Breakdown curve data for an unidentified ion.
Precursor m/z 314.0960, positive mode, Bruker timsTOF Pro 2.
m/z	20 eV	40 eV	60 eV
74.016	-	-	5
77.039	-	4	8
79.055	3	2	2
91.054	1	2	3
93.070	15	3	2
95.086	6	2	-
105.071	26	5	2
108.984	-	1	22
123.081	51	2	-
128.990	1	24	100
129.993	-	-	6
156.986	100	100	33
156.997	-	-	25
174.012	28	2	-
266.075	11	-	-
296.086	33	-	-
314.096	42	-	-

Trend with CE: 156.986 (C7H3ClFO+) dominant early, 128.990 (C6H3ClF+) dominant late.
- What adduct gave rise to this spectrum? [M+H]+
- For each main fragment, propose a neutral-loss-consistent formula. 296.086 C15H16ClFNO2+; 266.075 C14H14ClFNO+; 174.012 C7H6ClFNO+; 156.986 C7H3ClFO+; 128.990 C6H3ClF+; 123.081 C8H11O+; 108.984 C6H2Cl+
- What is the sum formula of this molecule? C15H17ClFNO3
- Tentative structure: O=C(NC1CC(O)C12CCOCC2)c1ccc(Cl)c(F)c1
